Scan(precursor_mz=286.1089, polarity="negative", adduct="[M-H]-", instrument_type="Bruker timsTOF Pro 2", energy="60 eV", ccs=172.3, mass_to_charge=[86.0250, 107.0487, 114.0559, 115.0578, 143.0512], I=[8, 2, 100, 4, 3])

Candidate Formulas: C9H23ClN3O3P (-1.3 ppm), C16H17NO4 (+1.5 ppm), C13H18FNO5 (-2.5 ppm), C6H19Cl2N9 (+7.4 ppm), C11H23F2NOS2 (-9.5 ppm); 31 CHNOPSFCl formulas within 10 ppm
Formula: C16H17NO4
Smiles: Cc1ccc2c(CC(=O)N3CCCC3C(=O)O)coc2c1
